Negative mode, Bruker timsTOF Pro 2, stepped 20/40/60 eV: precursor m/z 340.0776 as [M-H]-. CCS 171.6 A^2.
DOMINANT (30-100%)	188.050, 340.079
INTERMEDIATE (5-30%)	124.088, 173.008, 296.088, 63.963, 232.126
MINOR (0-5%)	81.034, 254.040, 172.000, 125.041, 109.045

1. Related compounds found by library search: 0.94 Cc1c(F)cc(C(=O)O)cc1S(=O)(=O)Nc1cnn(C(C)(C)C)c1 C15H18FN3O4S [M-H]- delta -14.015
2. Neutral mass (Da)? 341.0846
3. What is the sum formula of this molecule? C14H16FN3O4S
4. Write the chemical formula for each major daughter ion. 296.088 C13H15FN3O2S-; 188.050 C6H10N3O2S-; 173.008 C7H6FO2S-; 124.088 C6H10N3-; 63.963 O2S-
5. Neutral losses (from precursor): CO2 (carbon dioxide) to 296.088
6. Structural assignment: CCCn1cc(NS(=O)(=O)c2cc(C(=O)O)cc(F)c2C)cn1
7. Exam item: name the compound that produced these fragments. 3-fluoro-4-methyl-5-[(1-propyl-1H-pyrazol-4-yl)sulfamoyl]benzoic acid
